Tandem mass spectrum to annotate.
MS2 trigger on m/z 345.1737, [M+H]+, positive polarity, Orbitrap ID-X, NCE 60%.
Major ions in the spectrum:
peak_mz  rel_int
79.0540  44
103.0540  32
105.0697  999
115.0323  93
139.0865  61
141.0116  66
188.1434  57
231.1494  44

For [M+H]+ the neutral molecule weighs 345.1737 - 1.0073 = 344.1664.
Within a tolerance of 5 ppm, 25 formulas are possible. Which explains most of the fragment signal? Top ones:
C17H26ClFN2O2 -0.8 ppm, 90%
C15H22F2N4O3 +1.2 ppm, 89%
C18H24N4OS -1.9 ppm, 100%
C20H25ClN2O +2.6 ppm, 89%
C19H25N2O2P +3.1 ppm, 89%
Unlike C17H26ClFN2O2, C18H24N4OS can explain m/z 115.0323, namely as C4H7N2S+.
Fragment-based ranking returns C18H24N4OS; error = -1.9 ppm, RDBE = 9.
Major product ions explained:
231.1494 C14H19N2O+, loss of C4H6N2S
188.1434 C13H18N+, loss of C5H7N3OS
141.0116 C5H5N2OS+, loss of C13H20N2
139.0865 C7H11N2O+, loss of C11H14N2S
115.0323 C4H7N2S+, loss of C14H18N2O
105.0697 C8H9+, loss of C10H16N4OS
103.0540 C8H7+, loss of C10H18N4OS
79.0540 C6H7+, loss of C12H18N4OS
Final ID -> Cc1cnc(NC(=O)NC2CCN(CCc3ccccc3)CC2)s1 | C18H24N4OS
